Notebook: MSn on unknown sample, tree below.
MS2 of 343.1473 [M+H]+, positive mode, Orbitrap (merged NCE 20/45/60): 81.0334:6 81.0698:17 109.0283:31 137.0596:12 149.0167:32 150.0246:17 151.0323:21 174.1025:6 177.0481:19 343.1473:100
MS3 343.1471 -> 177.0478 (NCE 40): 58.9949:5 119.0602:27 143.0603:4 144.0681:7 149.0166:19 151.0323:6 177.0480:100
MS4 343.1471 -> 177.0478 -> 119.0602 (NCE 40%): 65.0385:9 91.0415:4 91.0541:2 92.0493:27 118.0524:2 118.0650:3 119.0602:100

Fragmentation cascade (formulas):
C19H23N2O2S+ -(C10H14O2)-> C9H9N2S+ -(C2H2S)-> C7H7N2+
Chemical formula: C19H22N2O2S. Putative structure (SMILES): CCC(C)Oc1ccc(OCCSc2nc3ccccc3[nH]2)cc1.
